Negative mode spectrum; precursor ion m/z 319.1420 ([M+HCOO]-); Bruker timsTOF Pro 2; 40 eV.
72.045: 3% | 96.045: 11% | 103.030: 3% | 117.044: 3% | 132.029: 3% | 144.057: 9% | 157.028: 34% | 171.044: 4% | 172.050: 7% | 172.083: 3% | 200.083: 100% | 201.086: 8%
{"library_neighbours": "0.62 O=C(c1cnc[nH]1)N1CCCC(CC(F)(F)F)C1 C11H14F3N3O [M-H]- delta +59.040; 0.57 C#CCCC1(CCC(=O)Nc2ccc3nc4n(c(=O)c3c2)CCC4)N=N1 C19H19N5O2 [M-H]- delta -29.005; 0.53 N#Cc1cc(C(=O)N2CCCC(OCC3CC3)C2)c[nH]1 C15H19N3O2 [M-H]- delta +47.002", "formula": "C14H18N4O2", "fragments": "200.083 C11H10N3O-, 172.050 C9H6N3O-, 144.057 C8H6N3-, 103.030 C6H3N2-, 96.045 C5H6NO-", "smiles": "CNC(=O)CC1(O)CCCN(c2cccc(C#N)n2)C1"}
